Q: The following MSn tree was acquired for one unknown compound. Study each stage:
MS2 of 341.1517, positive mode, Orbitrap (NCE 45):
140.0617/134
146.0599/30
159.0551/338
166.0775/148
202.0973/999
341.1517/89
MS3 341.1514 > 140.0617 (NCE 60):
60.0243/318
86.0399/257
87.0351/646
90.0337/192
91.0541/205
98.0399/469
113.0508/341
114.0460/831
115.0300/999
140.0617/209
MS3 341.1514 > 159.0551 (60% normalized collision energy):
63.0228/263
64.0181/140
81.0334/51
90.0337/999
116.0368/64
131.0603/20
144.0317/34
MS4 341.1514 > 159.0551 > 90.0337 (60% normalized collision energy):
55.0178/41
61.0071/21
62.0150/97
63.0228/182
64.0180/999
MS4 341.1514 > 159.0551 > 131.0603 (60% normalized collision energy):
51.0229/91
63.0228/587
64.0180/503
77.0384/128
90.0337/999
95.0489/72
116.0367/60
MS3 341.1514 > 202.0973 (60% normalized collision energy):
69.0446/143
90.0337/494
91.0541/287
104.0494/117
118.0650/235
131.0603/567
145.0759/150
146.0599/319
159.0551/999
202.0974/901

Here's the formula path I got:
C17H18FN6O+ -(C11H11N3O)-> C6H7FN3+
C17H18FN6O+ -(C8H11FN4)-> C9H7N2O+ -(CO)-> C8H7N2+
C17H18FN6O+ -(C6H6FN3)-> C11H12N3O+
Adduct	[M+H]+
Formula	C17H17FN6O
Smiles	Cn1c(N2CCN(c3ncc(F)cn3)CC2)nc2ccccc2c1=O
